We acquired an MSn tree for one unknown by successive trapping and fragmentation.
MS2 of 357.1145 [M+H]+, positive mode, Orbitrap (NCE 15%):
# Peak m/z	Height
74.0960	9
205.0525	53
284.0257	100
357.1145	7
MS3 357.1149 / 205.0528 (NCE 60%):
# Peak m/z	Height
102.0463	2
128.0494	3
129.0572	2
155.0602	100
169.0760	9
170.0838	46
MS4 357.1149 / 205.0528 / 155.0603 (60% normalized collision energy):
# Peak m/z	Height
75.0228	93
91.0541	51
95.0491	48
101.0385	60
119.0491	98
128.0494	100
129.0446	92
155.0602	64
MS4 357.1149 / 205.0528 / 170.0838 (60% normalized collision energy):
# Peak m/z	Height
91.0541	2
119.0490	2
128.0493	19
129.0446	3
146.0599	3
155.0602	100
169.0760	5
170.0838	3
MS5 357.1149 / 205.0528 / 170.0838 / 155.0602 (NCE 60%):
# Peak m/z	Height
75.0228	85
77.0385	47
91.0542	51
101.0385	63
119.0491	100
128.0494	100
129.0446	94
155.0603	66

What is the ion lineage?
C15H22ClN4O2S+, minus C4H12N2O2S gives C11H10ClN2+, minus CH3Cl gives C10H7N2+
C15H22ClN4O2S+, minus C4H12N2O2S gives C11H10ClN2+, minus Cl gives C11H10N2+, minus CH3 gives C10H7N2+
What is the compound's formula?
C15H21ClN4O2S
Structural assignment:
CCN(CC)S(=O)(=O)NC(c1ccc(Cl)cc1)c1nccn1C
